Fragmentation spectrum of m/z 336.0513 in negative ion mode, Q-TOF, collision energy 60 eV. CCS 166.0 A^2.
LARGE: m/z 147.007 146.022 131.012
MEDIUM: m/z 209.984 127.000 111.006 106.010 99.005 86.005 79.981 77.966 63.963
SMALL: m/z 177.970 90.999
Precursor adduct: [M-H]-. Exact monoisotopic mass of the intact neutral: 337.0596. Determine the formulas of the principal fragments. 209.984 C6H3F3NO2S-; 131.012 C6H2F3-; 77.966 NO2S-. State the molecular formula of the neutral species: C13H14F3NO4S. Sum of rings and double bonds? 6. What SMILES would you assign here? O=C(O)C1CCC(NS(=O)(=O)c2cc(F)c(F)c(F)c2)CC1.
